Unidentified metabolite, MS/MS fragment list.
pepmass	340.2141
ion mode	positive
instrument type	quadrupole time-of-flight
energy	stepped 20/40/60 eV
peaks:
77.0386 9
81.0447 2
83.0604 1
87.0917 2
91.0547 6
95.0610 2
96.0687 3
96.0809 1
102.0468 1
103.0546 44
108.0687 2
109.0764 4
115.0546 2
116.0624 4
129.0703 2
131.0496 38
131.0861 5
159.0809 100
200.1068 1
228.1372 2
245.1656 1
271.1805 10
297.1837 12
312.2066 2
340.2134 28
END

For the [M+H]+ case the neutral comes to 340.2141 - 1.0073 = 339.2068 Da.
21 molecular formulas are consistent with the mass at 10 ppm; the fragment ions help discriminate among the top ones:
C16H26FN5O2 -0.7 ppm, 99%
C11H27ClFN9 +1.8 ppm, 60%
C17H30N3O2P -2.2 ppm, 94%
C19H25N5O +2.7 ppm, 100%
C16H29N5OS -7.2 ppm, 89%
Candidate C19H25N5O preferred (+2.7 ppm, RDBE 10); candidates such as C16H26FN5O2 achieve the same coverage only with more heteroatom kinds.
My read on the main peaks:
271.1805 C17H23N2O+, loss of C2H3N3
159.0809 C11H11O+, loss of C8H15N5
131.0496 C9H7O+, loss of C10H19N5
103.0546 C8H7+, loss of C11H19N5O
77.0386 C6H5+, loss of C13H21N5O; phenyl
Structural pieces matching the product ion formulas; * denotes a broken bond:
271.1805 *C1CN(C(=O)c2cccc(C3CCC3)c2)CC1N(C)C
159.0809 *C(=O)c1cccc(C2CCC2)c1
77.0386 *c1cccc(*)c1
The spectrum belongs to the C19H25N5O compound CN(C)C1CN(C(=O)c2cccc(C3CCC3)c2)CC1n1ccnn1.
